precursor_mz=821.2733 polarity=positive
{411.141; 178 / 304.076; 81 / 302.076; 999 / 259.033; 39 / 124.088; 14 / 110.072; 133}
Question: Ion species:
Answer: [2M+H]+
Question: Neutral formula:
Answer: C20H19FN6OS
Question: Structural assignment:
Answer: CN(Cc1nc2cc(-c3ccc(F)cc3)sc2c(=O)[nH]1)Cc1nnc2n1CCC2
Question: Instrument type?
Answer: Bruker timsTOF Pro 2
Question: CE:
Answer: 60 eV
Question: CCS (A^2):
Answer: 272.9
